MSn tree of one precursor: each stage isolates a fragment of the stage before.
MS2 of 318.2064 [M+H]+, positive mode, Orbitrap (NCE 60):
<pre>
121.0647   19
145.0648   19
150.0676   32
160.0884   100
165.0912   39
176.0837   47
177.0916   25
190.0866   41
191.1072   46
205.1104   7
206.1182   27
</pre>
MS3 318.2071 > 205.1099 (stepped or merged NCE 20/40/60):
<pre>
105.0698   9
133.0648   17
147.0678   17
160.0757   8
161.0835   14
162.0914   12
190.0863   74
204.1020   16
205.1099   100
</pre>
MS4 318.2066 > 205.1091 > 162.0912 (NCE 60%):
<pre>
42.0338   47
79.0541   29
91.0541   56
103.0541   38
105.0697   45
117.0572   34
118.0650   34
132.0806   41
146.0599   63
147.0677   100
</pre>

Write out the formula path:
C19H28NO3+ -(C7H13O)-> C12H15NO2+ -(C2H3O)-> C10H12NO+
FORMULA	C19H27NO3
CLASS	Organoheterocyclic compounds / Tetrahydroisoquinolines
NAME	Tetrabenazine
SMILES	COc1cc2c(cc1OC)C1CC(=O)C(CC(C)C)CN1CC2
